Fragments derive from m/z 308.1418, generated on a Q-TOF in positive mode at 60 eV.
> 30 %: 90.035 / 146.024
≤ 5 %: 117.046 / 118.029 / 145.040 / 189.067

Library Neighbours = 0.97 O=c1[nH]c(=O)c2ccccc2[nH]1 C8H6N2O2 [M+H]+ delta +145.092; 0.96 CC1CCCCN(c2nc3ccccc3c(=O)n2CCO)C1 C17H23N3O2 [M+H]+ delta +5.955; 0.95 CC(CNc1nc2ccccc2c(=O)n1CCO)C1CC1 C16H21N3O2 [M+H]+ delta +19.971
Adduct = [M+H]+
Neutral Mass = 307.1332
Formula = C15H18FN3O3
Rdbe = 8
Smiles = O=c1c2ccccc2nc(N2CCC(F)(CO)C2)n1CCO
